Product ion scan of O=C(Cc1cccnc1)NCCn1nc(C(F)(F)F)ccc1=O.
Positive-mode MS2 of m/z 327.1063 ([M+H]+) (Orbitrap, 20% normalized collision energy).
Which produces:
'120.0438': 149 = C7H6NO+
'163.0859': 79 = C9H11N2O+
'191.0425': 63 = C7H6F3N2O+
'208.0690': 29 = C7H9F3N3O+
'327.1059': 1000 = C14H14F3N4O2+
